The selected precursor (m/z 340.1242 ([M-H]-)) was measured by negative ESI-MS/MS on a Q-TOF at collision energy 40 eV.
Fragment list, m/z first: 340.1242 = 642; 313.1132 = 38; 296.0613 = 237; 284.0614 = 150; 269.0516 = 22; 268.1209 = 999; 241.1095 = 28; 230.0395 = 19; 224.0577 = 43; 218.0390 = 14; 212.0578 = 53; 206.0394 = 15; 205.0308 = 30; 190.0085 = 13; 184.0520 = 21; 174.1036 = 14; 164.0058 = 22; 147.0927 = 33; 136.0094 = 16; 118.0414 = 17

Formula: C17H19N5OS
Rdbe: 11
Groups: pyrazole, thiazole, pyrimidine
Name: 5-(4-methyl-1,3-thiazol-2-yl)-2-{2-[1-(2-methylpropyl)-1H-pyrazol-5-yl]ethenyl}-3,4-dihydropyrimidin-4-one
Smiles: c1(-c2nc(C)cs2)cnc(C=Cc2ccnn2CC(C)C)[nH]c1=O
